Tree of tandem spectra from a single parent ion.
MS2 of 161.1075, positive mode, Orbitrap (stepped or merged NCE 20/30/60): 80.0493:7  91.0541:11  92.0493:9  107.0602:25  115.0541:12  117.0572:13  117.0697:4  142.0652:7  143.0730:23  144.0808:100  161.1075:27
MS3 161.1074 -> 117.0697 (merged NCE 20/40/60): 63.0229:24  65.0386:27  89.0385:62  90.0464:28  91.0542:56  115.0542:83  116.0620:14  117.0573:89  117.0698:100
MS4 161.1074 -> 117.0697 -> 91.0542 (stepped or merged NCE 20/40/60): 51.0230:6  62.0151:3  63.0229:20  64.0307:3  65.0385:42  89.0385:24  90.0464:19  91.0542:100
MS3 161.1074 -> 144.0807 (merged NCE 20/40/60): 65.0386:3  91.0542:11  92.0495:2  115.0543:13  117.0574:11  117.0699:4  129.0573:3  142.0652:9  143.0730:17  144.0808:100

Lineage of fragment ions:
C10H13N2+ -(CH4N2)-> C9H9+ -(C2H2)-> C7H7+
C10H13N2+ -(H3N)-> C10H10N+
Question: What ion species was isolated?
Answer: [M+H]+
Question: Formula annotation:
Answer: C10H12N2
Question: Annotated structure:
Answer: C1=CCNC(c2cccnc2)C1
Question: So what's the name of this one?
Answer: Anatabine
